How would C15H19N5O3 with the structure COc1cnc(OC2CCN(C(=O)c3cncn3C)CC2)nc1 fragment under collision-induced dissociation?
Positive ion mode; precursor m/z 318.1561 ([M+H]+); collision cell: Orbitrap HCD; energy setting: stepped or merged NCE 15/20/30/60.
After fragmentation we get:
67.0538 [56] = C5H7+
81.0443 [63] = C4H5N2+
95.0600 [28] = C5H7N2+
109.0392 [1000] = C5H5N2O+
110.0597 [29] = C6H8NO+
127.0498 [125] = C5H7N2O2+
138.0658 [118] = C6H8N3O+
192.1129 [691] = C10H14N3O+
318.1555 [465] = C15H20N5O3+
